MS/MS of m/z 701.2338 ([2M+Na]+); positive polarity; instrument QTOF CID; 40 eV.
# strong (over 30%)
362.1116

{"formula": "C18H17N3O4", "groups": "amide; alcohol; benzene ring", "smiles": "Cc1noc(-c2ccccc2C(=O)Nc2ccc(OCCO)cc2)n1"}
